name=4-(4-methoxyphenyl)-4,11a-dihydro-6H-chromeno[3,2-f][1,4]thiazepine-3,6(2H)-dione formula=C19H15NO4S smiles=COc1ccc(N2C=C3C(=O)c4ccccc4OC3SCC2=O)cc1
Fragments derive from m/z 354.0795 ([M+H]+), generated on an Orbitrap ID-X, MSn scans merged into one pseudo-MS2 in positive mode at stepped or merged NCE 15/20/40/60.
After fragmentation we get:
117.0573 16 = C8H7N+ | 121.0284 7 = C7H5O2+ | 145.0522 6 = C9H7NO+ | 146.0362 3 = C9H6O2+ | 147.0440 3 = C9H7O2+ | 158.0600 2 = C10H8NO+ | 160.0757 25 = C10H10NO+ | 172.0394 2 = C10H6NO2+ | 174.1277 2 | 175.0391 3 | 176.0707 3 = C10H10NO2+ | 208.0757 20 | 211.0628 3 = C13H9NO2+ | 236.0706 7 = C15H10NO2+ | 237.0784 5 = C15H11NO2+ | 248.0705 3 = C16H10NO2+ | 265.0731 11 = C16H11NO3+ | 280.0967 100 = C17H14NO3+ | 354.0789 11 = C19H16NO4S+
